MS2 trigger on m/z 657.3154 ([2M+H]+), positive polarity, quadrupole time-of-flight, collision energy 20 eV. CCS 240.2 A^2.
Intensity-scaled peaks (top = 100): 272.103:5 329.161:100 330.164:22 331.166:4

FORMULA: C17H20N4O3
PRECURSOR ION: C34H41N8O6+
FRAGMENTS: 329.161 C17H21N4O3+; 272.103 C14H14N3O3+
NAME: N-cyclopropyl-2-{[(1,3-dimethyl-2,6-dioxo-1,2,3,6-tetrahydropyrimidin-4-yl)methyl]amino}benzamide
SMILES: Cn1c(CNc2ccccc2C(=O)NC2CC2)cc(=O)n(C)c1=O
